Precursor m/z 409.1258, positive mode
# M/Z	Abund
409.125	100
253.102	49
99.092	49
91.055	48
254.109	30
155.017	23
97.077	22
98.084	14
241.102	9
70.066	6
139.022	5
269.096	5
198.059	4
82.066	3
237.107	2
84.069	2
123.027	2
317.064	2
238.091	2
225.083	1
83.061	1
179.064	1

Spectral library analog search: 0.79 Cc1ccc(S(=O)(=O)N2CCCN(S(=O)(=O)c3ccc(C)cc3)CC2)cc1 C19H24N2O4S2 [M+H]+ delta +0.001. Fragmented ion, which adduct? [M+H]+. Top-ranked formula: C19H24N2O4S2. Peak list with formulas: 253.102 C12H17N2O2S+, 99.092 C5H11N2+, 91.055 C7H7+. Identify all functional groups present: sulfonamide; benzene ring; piperazine. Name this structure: (2S)-2-methyl-1,4-bis(4-methylbenzenesulfonyl)piperazine. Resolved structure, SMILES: Cc1ccc(S(=O)(=O)N2CCN(S(=O)(=O)c3ccc(C)cc3)C(C)C2)cc1. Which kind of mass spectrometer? Bruker timsTOF Pro 2. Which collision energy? 20/40/60 eV combined. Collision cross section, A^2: 190.2.
